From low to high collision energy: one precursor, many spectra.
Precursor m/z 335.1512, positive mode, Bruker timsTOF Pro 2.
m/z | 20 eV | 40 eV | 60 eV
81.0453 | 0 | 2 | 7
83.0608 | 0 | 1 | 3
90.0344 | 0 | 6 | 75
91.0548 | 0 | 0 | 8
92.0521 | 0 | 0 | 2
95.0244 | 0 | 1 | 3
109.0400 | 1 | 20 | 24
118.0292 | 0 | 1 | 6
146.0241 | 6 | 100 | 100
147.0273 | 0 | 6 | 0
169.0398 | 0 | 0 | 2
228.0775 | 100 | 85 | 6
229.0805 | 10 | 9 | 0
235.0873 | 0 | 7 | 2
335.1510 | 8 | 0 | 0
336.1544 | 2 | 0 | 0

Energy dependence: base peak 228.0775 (C12H10N3O2+) at low CE -> 146.0241 (C8H4NO2+) at high CE.
Adduct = [M+H]+
Fragments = 228.0775 C12H10N3O2+, 146.0241 C8H4NO2+, 109.0400 C5H5N2O+, 90.0344 C6H4N+
Formula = C19H18N4O2
Name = 1-methyl-N-{2-[(3-methylphenyl)carbamoyl]phenyl}-1H-imidazole-5-carboxamide
Smiles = Cc1cccc(NC(=O)c2ccccc2NC(=O)c2cncn2C)c1
